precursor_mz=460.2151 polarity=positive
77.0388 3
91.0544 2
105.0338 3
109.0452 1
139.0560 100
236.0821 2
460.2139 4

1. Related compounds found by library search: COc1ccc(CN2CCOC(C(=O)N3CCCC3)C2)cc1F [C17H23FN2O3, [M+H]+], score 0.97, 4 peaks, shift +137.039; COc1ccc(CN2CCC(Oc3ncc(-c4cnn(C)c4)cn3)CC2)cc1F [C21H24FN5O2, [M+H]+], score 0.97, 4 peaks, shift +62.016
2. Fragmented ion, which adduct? [M+H]+
3. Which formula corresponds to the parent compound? C26H26FN5O2
4. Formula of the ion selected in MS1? C26H27FN5O2+
5. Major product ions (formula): 139.0560 C8H8FO+
6. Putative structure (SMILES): COc1ccc(CN2CCN(C(=O)c3cnc4c(cnn4Cc4ccccc4)c3)CC2)cc1F
7. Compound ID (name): 1-{1-benzyl-1H-pyrazolo[3,4-b]pyridine-5-carbonyl}-4-[(3-fluoro-4-methoxyphenyl)methyl]piperazine
8. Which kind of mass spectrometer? Bruker timsTOF Pro 2
9. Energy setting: 20/40/60 eV combined
10. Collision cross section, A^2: 227.6
